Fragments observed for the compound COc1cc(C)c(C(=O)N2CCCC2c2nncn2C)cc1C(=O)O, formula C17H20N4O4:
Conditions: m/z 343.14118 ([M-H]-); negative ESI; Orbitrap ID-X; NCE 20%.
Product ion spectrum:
55.02966 : 0.082
177.07753 : 0.330 C8H9N4O-
241.09763 : 0.020
299.15088 : 1.000 C16H19N4O2-
343.14069 : 0.042 C17H19N4O4-
